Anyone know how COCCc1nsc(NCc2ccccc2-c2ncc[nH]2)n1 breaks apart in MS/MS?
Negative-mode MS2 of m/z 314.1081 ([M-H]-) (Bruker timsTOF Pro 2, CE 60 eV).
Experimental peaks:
83.992 1.000, 116.017 0.106, 141.045 0.078, 143.061 0.260, 155.061 0.439, 158.039 0.035, 160.023 0.021, 168.058 0.034
